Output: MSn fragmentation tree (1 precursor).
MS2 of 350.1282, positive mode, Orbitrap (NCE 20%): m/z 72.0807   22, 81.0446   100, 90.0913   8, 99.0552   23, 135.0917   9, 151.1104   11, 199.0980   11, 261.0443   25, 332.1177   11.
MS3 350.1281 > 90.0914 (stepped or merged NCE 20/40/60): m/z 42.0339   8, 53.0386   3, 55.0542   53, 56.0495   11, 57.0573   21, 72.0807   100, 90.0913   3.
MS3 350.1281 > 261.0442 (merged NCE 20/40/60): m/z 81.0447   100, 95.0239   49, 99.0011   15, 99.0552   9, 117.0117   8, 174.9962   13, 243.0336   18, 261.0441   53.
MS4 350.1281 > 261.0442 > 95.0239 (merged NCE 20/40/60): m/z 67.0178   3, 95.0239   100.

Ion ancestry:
C15H20N5O3S+ -(C11H8N4O2S)-> C4H12NO+
C15H20N5O3S+ -(C4H11NO)-> C11H9N4O2S+
Which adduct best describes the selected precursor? [M+H]+. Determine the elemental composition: C15H19N5O3S. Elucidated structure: CC(C)(O)CNS(=O)(=O)c1ccc(C#N)cc1NCc1ccn[nH]1.
